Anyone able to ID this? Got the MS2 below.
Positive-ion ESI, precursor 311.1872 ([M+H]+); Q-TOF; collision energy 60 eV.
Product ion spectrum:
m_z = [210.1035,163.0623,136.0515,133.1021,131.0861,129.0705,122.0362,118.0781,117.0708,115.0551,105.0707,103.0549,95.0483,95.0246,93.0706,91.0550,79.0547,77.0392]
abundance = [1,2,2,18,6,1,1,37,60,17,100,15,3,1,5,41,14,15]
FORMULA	C18H22N4O
SMILES	CC(C)c1ccc(CN(C(=O)c2cncnc2N)C2CC2)cc1
